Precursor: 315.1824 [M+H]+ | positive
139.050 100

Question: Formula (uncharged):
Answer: C17H22N4O2
Question: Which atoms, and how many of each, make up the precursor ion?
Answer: C17H23N4O2+
Question: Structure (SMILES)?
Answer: COc1nn(C)cc1C(=O)N1CCN(Cc2ccccc2)CC1
Question: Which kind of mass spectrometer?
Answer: Orbitrap ID-X
Question: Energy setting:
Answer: NCE 30
